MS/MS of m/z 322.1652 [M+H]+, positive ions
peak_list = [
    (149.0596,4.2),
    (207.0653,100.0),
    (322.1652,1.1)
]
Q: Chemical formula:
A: C17H23NO5
Q: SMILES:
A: c1c(C(=O)NC(C)C2CCCO2)cc(C)c(OCC(=O)O)c1C
Q: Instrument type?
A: Orbitrap ID-X
Q: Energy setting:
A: NCE 30
